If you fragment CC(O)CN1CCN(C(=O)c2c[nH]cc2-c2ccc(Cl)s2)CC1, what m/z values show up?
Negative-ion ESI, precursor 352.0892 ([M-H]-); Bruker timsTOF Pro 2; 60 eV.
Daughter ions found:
[73.0096,9] | [116.9802,100] | [143.9914,30] [C8H2NS-] | [146.0065,3] [C8H4NS-] | [147.0147,3] [C8H5NS-] | [171.9864,38] [C9H2NOS-] | [222.0666,2]
CCS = 184.0
